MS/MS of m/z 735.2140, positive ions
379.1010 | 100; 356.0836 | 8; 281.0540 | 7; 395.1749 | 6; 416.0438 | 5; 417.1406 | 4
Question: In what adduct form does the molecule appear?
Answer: [2M+Na]+
Question: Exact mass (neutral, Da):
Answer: 356.1119
Question: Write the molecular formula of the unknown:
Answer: C15H18F2N4O2S
Question: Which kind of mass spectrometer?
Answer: Bruker timsTOF Pro 2
Question: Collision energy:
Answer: 20/40 eV combined
